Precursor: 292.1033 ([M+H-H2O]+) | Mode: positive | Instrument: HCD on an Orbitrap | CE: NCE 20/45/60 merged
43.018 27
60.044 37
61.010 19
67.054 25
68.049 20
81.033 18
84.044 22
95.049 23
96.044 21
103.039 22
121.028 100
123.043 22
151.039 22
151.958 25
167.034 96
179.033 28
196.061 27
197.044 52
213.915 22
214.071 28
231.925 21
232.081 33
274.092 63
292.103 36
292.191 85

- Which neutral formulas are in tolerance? C11H19NO9 (+2.0 ppm), C13H16FN5OS (+2.0 ppm), C8H11F4N9 (-2.5 ppm); 18 CHNOPSFCl formulas within 5 ppm
- Elemental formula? C11H19NO9
- Count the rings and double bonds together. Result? 3
- Which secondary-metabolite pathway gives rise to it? Carbohydrates > Aminosugars and aminoglycosides > Aminosugars
- Which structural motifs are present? carboxylic acid, amide, alcohol
- Structure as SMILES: C1(NC(C)=O)C(O)CC(O)(C(=O)O)OC1C(O)C(O)CO
- Identity: N-acetylneuraminic acid
- Anyone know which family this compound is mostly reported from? Hominidae
